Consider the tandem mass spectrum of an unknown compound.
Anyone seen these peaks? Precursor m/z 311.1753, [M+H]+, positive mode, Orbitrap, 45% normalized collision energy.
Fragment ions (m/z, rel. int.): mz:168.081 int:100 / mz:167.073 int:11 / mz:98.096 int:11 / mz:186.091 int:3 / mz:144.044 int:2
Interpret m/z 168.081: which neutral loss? C7H13NO2. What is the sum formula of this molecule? C19H22N2O2. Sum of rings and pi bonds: 10. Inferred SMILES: N1(C(=O)c2nc3ccccc3cc2C2CC2)CC(O)CCC1C. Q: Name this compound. rac-(3R,6R)-1-(3-cyclopropylquinoline-2-carbonyl)-6-methylpiperidin-3-ol.
